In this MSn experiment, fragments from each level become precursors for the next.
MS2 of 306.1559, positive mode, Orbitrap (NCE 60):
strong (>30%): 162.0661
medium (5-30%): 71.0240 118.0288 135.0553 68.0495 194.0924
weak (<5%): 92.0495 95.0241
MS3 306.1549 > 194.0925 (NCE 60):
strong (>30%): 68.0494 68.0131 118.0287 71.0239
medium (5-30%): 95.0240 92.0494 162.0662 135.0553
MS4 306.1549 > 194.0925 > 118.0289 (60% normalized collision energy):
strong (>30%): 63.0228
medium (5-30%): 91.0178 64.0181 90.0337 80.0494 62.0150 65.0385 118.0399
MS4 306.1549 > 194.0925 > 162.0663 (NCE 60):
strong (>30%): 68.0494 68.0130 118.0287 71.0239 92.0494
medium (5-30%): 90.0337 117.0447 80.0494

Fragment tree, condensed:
C14H20N5O3+ -(C5H8N2O)-> C9H12N3O2+ -(C2H8N2O)-> C7H4NO+
C14H20N5O3+ -(C5H8N2O)-> C9H12N3O2+ -(CH4O)-> C8H8N3O+
How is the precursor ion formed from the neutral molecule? [M+H]+. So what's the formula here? C14H19N5O3. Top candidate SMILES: n1cnc(N2CC(OC)CC2c2nnc(C)o2)cc1OCC.
